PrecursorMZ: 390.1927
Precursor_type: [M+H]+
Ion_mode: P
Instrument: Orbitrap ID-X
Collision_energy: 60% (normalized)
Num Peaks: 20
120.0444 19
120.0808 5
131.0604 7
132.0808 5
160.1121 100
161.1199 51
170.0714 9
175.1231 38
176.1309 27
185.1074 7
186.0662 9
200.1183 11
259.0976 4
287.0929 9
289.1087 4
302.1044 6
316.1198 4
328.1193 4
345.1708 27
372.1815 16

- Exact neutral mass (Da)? 389.1852
- Write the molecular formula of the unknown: C22H23N5O2
- Major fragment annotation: 372.1815 C22H22N5O+; 287.0929 C17H11N4O+; 176.1309 C11H16N2+; 175.1231 C11H15N2+; 170.0714 C10H8N3+; 161.1199 C11H15N+; 160.1121 C11H14N+; 120.0444 C7H6NO+
- Structural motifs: carboxylic acid, aniline nitrogen, benzene ring, piperidine, pyrimidine
- Tentative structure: O=C(O)c1ccccc1Nc1ccnc(Nc2ccc(N3CCCCC3)cc2)n1
